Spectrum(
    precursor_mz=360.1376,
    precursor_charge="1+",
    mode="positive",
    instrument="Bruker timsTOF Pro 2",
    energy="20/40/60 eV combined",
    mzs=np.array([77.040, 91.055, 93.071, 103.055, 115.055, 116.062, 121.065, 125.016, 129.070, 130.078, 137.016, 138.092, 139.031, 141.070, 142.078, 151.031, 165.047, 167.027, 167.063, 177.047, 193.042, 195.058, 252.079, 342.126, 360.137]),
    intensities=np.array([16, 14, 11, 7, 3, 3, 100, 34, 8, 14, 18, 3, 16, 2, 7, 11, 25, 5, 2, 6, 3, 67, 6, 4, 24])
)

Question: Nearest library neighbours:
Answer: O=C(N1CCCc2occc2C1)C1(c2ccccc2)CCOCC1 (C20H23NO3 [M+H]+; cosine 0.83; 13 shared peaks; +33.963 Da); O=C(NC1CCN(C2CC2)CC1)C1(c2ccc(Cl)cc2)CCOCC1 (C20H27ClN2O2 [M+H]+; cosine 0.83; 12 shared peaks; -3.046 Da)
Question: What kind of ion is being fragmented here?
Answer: [M+H]+
Question: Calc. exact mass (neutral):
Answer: 359.1288
Question: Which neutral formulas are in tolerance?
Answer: C20H22ClNO3 (+4.2 ppm), C16H26NO4PS (-4.7 ppm), C9H26N7O2PS2 (-6.6 ppm), C14H27ClFNO4S (-8.4 ppm); 78 CHNOPSFCl formulas within 10 ppm
Question: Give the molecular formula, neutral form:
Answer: C20H22ClNO3
Question: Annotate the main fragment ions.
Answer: 195.058 C11H12ClO+, 165.047 C10H10Cl+, 139.031 C8H8Cl+, 137.016 C8H6Cl+, 125.016 C7H6Cl+, 121.065 C8H9O+, 91.055 C7H7+, 77.040 C6H5+
Question: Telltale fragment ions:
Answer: 125.016 = chlorobenzyl; 77.040 = phenyl
Question: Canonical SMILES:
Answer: O=C(N1CCCc2occc2C1)C1(c2ccc(Cl)cc2)CCOCC1
